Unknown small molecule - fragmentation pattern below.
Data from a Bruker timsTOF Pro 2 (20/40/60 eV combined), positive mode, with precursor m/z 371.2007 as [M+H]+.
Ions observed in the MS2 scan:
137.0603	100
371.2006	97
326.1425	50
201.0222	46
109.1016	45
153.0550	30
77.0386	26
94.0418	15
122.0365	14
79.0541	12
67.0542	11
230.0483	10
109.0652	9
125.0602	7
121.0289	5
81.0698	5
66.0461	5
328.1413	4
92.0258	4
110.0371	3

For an [M+H]+ ion, the uncharged species has mass 371.2007 - 1.0073 = 370.1934 Da.
Candidates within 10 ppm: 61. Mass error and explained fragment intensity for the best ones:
C17H28FN4O2P +0.1 ppm, 77%
C16H24F2N6O2 +1.5 ppm, 88%
C18H30N2O4S +2.1 ppm, 97%
C23H27FO3 -2.7 ppm, 71%
Top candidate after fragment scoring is C18H30N2O4S at +2.1 ppm with RDBE 5.
With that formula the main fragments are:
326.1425 C16H24NO4S+, loss of dimethylamine or ethylamine (C2H7N)
201.0222 C8H9O4S+, loss of C10H22N2
137.0603 C8H9O2+, loss of C10H22N2O2S
122.0365 C7H6O2+, loss of C11H25N2O2S
109.1016 C8H13+, loss of C10H18N2O4S
94.0418 C6H6O+, loss of C12H25N2O3S
79.0541 C6H7+, loss of C12H24N2O4S
77.0386 C6H5+, loss of C12H26N2O4S; phenyl
67.0542 C5H7+, loss of C13H24N2O4S
Structural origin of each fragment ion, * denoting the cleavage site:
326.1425 *C1(CNS(=O)(=O)c2ccc(OC)c(OC)c2)CCCC(C)C1
201.0222 *S(=O)(=O)c1ccc(OC)c(OC)c1
137.0603 *c1ccc(OC)c(OC)c1
109.1016 *CC1(*)CCCC(C)C1
Best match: COc1ccc(S(=O)(=O)NCC2(N(C)C)CCCC(C)C2)cc1OC [C18H30N2O4S]
